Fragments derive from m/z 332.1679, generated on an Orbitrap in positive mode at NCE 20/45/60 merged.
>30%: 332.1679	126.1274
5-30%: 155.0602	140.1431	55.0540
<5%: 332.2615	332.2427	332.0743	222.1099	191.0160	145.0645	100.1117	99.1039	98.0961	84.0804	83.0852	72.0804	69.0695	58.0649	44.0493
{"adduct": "[M+H]+", "formula": "C19H25NO2S", "name": "2-(3-methyl-1-piperidinyl)propyl 2-naphthyl sulfone", "smiles": "c1cc2ccccc2cc1S(=O)(=O)CC(C)N1CCCC(C)C1"}
